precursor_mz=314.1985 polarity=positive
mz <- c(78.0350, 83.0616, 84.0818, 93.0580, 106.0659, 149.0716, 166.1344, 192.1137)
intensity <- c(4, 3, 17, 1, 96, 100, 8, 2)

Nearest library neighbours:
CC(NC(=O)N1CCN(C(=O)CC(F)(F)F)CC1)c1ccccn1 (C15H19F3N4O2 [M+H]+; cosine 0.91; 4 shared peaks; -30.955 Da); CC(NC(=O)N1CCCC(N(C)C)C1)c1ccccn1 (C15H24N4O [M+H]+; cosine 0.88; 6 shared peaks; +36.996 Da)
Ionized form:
[M+H]+
What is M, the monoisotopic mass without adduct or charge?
313.1903
Which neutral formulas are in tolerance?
C9H25ClFN9 (+2.2 ppm), C16H28ClN3O (-2.8 ppm), C17H23N5O (+3.1 ppm), C12H23F4N5 (+7.2 ppm); 15 CHNOPSFCl formulas within 10 ppm
Neutral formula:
C17H23N5O
Predicted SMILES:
Cc1cnn(C2CCN(C(=O)NCCc3ccccn3)CC2)c1
Instrument:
Bruker timsTOF Pro 2
Collision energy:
40 eV
CCS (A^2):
179.1
